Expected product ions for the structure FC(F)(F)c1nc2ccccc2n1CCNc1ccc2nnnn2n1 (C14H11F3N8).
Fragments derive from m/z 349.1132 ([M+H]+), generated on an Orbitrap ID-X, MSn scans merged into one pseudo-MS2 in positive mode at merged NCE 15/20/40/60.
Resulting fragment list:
BEGIN PEAKS
52.0182 121
79.0290 201
81.0447 283
135.0665 408
163.0726 1000 (C6H7N6+)
223.0981 165
224.1058 412
349.1147 118 (C14H12F3N8+)
END PEAKS
